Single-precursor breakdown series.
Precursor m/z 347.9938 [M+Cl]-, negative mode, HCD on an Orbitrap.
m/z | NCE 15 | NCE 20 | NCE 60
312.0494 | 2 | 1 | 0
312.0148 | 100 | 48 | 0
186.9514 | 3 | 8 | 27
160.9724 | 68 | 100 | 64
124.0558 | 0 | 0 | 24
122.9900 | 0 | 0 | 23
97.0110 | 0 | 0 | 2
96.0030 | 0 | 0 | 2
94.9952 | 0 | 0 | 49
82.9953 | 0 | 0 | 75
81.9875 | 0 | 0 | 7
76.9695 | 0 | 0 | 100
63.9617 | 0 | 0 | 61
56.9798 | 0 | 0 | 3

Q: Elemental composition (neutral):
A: C13H12FNO3S2
Q: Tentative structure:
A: Cc1ccc(F)cc1NC(=O)CS(=O)(=O)c1cccs1
